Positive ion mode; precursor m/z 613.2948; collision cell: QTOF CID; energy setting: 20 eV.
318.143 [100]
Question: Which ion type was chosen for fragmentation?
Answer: [2M+Na]+
Question: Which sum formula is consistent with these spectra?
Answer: C14H21N3O4
Question: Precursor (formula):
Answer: C28H42N6NaO8+
